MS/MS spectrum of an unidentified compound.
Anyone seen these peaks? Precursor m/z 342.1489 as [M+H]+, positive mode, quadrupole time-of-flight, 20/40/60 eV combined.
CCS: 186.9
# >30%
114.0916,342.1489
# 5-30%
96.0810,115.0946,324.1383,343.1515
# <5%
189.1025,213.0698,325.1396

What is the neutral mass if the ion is [M+H]+? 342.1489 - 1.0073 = 341.1416 Da.
Formula: C15H23N3O4S, +2.0 ppm, RDBE 6 (one of 54 candidates at 10 ppm).
Which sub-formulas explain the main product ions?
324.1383 C15H22N3O3S+, loss of water (H2O)
213.0698 C9H13N2O2S+, loss of C6H11NO2
114.0916 C6H12NO+, loss of C9H12N2O3S
96.0810 C6H10N+, loss of C9H14N2O4S
Answer: C15H23N3O4S, Cc1cc(S(N)(=O)=O)cc(NC(=O)CN2CCC(O)CC2)c1C
